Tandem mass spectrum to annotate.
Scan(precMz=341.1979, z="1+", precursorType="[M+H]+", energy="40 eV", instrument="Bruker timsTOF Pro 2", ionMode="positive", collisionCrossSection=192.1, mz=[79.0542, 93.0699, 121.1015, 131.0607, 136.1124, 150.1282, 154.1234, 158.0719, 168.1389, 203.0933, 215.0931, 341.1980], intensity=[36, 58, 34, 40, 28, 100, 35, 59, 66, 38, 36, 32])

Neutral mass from [M+H]+: 341.1979 - 1.0073 = 340.1906 Da.
10 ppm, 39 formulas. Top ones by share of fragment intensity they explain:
C16H25FN4O3 -1.3 ppm, 75%
C10H26FN8O2P +1.7 ppm, 85%
C19H24N4O2 +2.1 ppm, 100%
C17H29N2O3P -2.8 ppm, 75%
C12H21FN10O +6.6 ppm, 93%
In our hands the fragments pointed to C19H24N4O2: +2.1 ppm, RDBE 10.
Explained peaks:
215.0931 C11H11N4O+, loss of C8H14O
203.0933 C10H11N4O+, loss of C9H14O
168.1389 C10H18NO+, loss of C9H7N3O
158.0719 C9H8N3+, loss of C10H17NO2
154.1234 C9H16NO+, loss of C10H9N3O
150.1282 C10H16N+, loss of C9H9N3O2
121.1015 C9H13+, loss of C10H12N4O2
93.0699 C7H9+, loss of C12H16N4O2
79.0542 C6H7+, loss of C13H18N4O2
Fragment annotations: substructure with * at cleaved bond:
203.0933 *N(*)C(=O)Cn1cnc(-c2ccccc2)n1
168.1389 *C(=O)N1CCC(*)(C2CCC2)CC1
158.0719 *Cn1cnc(-c2ccccc2)n1
154.1234 *N1CCC(O)(C2CCC2)CC1
Result: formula C19H24N4O2, SMILES O=C(Cn1cnc(-c2ccccc2)n1)N1CCC(O)(C2CCC2)CC1
